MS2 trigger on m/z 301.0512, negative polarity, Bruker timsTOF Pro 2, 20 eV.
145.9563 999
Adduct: [M-H]-
Candidate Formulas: C13H16Cl2N2O2 (-1.3 ppm), C17H15FS2 (-4.8 ppm), C12H15FN2O2S2 (+8.5 ppm), C10H13F3O7 (-9.5 ppm); 68 CHNOPSFCl formulas within 10 ppm
Formula: C13H16Cl2N2O2
Precursor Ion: C13H15Cl2N2O2-
Smiles: CC1(C)CC(NC(=O)c2c(Cl)cncc2Cl)CCO1
